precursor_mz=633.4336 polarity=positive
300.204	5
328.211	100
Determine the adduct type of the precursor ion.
[2M+Na]+
What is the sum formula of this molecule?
C16H27N5O
Which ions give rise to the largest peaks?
328.211 C16H27N5NaO+
Top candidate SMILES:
O=C(Cn1nnnc1C1CCCCC1)NCC1CCCCC1
Which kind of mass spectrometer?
Bruker timsTOF Pro 2
CE:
20 eV
CCS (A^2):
269.1
